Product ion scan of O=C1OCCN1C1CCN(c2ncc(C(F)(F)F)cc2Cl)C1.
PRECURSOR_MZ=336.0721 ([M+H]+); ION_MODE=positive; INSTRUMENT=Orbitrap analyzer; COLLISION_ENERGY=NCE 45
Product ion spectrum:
strong, > 30 %:
249.0401 209.0086
medium, 5–30 %:
336.0723 308.0405 221.0086 140.0703 139.9894 128.0703 84.0804 69.0695 68.0491 55.0540
